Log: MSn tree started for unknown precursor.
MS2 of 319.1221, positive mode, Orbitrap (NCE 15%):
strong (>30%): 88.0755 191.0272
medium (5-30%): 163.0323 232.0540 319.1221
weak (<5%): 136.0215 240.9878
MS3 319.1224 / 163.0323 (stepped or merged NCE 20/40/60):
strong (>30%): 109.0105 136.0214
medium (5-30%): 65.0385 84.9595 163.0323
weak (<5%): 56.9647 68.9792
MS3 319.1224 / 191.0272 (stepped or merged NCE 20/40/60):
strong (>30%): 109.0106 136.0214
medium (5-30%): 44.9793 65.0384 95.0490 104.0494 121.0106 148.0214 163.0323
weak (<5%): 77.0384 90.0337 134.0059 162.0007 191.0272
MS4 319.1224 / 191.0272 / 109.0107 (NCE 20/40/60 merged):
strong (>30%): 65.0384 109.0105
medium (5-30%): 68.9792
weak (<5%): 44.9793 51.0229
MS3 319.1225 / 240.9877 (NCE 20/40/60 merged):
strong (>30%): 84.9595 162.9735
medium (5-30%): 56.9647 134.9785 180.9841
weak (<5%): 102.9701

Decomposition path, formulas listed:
C15H19N4O2S+, minus C7H12N2O2 gives C8H7N2S+
{"adduct": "[M+H]+", "formula": "C15H18N4O2S", "smiles": "Cc1nc(C#N)c(NCC(c2cccs2)N2CCOCC2)o1"}
